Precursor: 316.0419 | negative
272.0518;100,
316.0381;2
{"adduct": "[M-H]-", "neutral_mass": "317.0489", "candidate_formulas": "C13H16ClNO4S (+1.0 ppm), C11H7N7O5 (-5.3 ppm), C10H20ClNO4S2 (-9.6 ppm); 73 CHNOPSFCl formulas within 10 ppm", "formula": "C13H16ClNO4S", "rdbe": "6", "smiles": "CC1(C)CCN(S(=O)(=O)c2ccc(C(=O)O)c(Cl)c2)C1", "instrument": "Bruker timsTOF Pro 2", "collision_energy": "20 eV", "ccs": "177.0"}
